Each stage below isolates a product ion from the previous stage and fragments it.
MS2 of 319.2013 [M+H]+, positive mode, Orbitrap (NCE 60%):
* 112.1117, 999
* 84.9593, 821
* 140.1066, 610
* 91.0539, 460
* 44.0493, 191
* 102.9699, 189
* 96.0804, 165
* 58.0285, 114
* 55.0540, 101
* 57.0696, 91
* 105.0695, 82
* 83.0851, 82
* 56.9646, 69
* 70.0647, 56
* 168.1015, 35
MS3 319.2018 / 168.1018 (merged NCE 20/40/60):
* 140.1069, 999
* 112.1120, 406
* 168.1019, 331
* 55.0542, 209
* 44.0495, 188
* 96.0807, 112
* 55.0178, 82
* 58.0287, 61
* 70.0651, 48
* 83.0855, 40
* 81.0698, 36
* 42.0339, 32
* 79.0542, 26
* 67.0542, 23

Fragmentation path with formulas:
C18H27N2O3+, minus C9H13NO gives C9H14NO2+
Candidate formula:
C18H26N2O3
Give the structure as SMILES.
CCOc1ccccc1CNC(=O)CN1CCCCCCC1=O
Exam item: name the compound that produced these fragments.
N-[(2-ethoxyphenyl)methyl]-2-(2-oxoazocan-1-yl)acetamide
